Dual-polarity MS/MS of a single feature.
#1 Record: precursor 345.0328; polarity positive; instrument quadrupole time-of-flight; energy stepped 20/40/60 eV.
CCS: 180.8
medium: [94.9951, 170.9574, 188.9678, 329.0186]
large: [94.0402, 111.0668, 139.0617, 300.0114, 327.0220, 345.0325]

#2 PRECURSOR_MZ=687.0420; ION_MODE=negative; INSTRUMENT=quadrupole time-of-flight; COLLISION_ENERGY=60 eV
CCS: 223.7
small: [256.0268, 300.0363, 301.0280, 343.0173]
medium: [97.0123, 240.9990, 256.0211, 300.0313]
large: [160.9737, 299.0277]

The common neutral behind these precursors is 344.0255 from 345.0328 as [M+H]+; 344.0246 from 687.0420 as [2M-H]-.
Question: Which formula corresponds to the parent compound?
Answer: C11H12N4O5S2
Question: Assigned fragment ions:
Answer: from the [M+H]+ precursor, 327.0220 C11H11N4O4S2+; 300.0114 C10H10N3O4S2+; 139.0617 C5H7N4O+; 111.0668 C4H7N4+; 94.0402 C4H4N3+
Question: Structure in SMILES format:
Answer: n1cc(NS(=O)(=O)c2cc(C)c(C(=O)O)s2)cn1CC(N)=O
